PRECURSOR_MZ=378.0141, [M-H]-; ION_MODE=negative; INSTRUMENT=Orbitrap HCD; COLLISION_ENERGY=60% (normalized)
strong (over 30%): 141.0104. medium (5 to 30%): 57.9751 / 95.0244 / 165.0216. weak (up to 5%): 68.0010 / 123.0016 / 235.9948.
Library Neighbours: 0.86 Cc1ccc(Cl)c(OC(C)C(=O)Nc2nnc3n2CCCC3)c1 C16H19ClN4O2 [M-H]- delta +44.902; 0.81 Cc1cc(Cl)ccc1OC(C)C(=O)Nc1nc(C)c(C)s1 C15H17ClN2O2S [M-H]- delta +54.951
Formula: C16H14ClN3O2S2
Rdbe: 11
Smiles: c1(C)cc(Cl)ccc1OC(C)C(=O)Nc1nnc(-c2cccs2)s1
